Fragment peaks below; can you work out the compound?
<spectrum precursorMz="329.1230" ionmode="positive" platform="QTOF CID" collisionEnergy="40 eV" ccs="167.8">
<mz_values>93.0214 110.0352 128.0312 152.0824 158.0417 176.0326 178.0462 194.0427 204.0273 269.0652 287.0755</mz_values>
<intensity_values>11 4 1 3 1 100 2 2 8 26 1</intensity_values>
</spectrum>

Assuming [M+H]+, subtracting the adduct gives 329.1230 - 1.0073 = 328.1157 Da for the neutral.
formula_candidates=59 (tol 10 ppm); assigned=C14H15F3N4O2; error=+3.1 ppm; rdbe=8
Top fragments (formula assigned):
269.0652 C11H8F3N4O+, loss of C3H8O
204.0273 C8H5F3NO2+, loss of C6H11N3
176.0326 C7H5F3NO+, loss of C7H11N3O
110.0352 C4H4N3O+, loss of C10H12F3NO
Structure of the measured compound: N-(1-propyl-1H-pyrazol-5-yl)-6-(2,2,2-trifluoroethoxy)pyridine-2-carboxamide, C14H15F3N4O2, CCCn1nccc1NC(=O)c1cccc(OCC(F)(F)F)n1.
